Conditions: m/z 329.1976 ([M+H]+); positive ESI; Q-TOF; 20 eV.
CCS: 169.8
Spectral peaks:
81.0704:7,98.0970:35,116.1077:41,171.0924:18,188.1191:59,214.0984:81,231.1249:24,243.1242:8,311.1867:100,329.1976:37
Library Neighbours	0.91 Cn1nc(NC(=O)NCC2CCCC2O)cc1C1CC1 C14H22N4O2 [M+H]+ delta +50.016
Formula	C18H24N4O2
Precursor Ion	C18H25N4O2+
Neutral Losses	H2O (water) to 311.1867
Groups	alcohol; urea; benzene ring; pyrazole
Smiles	O=C(NCCc1ccc(-n2cccn2)cc1)NCC1CCCC1O
